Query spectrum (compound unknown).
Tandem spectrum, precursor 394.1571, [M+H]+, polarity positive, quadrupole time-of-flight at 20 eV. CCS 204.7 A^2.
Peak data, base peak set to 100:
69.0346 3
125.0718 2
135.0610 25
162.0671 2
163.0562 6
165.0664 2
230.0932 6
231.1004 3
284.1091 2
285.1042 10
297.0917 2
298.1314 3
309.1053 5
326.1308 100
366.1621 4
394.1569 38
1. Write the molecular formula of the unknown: C22H20FN3O3
2. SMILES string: O=C(Nc1ccc(OCc2noc(C3CC3)n2)cc1)C1(c2ccc(F)cc2)CC1
